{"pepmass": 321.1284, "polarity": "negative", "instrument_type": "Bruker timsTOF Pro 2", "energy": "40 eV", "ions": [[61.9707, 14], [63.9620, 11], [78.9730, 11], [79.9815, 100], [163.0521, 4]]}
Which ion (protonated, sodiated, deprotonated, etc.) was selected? [M-H]-. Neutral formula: C16H22N2O3S. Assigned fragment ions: 79.9815 H2NO2S-, 78.9730 HNO2S-, 61.9707 NOS-. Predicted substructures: amide, sulfonamide, benzene ring, piperidine. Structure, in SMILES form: Cc1ccccc1C1CC1C(=O)N1CCCC(S(N)(=O)=O)C1.
